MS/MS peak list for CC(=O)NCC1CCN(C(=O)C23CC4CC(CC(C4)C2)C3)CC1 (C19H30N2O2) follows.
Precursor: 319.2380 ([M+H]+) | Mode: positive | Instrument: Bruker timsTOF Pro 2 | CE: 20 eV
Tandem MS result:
+++ 30-100%:
135.1174 [C10H15+],319.2386 [C19H31N2O2+]
++ 5-30%:
98.0966 [C6H12N+],139.1235 [C8H15N2+],291.2434 [C18H31N2O+]
+ 0-5%:
155.1187 [C8H15N2O+]
